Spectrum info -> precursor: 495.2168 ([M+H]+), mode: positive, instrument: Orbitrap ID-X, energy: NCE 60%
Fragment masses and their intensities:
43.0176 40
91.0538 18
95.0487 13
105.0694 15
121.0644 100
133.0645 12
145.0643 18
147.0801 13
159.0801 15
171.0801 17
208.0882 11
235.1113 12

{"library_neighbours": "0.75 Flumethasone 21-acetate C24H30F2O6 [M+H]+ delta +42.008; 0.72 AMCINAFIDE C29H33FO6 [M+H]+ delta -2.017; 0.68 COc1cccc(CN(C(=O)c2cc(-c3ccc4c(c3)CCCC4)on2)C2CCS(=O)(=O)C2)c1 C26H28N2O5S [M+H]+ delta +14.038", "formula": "C26H32F2O7", "precursor_ion": "C26H33F2O7+", "fragments": "159.0801 C11H11O+, 147.0801 C10H11O+, 145.0643 C10H9O+, 121.0644 C8H9O+, 105.0694 C8H9+, 95.0487 C6H7O+, 91.0538 C7H7+, 43.0176 C2H3O+", "class": "Pregnane steroids", "groups": "ester; ketone; alcohol; steroid-type tetracycle", "smiles": "CC(=O)OCC(=O)C12OC(C)(C)OC1CC1C3CC(F)C4=CC(=O)C=CC4(C)C3(F)C(O)CC12C", "name": "fluocinonide"}
